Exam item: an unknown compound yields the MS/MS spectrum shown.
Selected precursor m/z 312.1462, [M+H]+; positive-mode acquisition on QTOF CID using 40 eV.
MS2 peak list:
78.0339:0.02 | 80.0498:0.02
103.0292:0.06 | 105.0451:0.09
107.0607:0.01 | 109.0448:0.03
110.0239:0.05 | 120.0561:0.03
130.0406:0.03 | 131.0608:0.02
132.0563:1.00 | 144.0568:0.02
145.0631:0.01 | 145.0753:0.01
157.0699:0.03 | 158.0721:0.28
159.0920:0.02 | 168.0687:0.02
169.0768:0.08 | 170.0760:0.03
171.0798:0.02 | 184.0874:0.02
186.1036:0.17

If [M+H]+ is correct, the neutral compound is 312.1462 - 1.0073 = 311.1389 Da.
Accurate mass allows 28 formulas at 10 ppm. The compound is C16H17N5O2 (+2.2 ppm, 11 rings plus double bonds).
My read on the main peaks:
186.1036 C11H12N3+, loss of C5H6N2O2
169.0768 C11H9N2+, loss of C5H9N3O2
158.0721 C9H8N3+, loss of C7H10N2O2
132.0563 C7H6N3+, loss of C9H12N2O2
105.0451 C6H5N2+, loss of C10H13N3O2
Hence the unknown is Cc1cc(C(=O)NC2CCN(c3ncccc3C#N)CC2)no1, corresponding to C16H17N5O2.
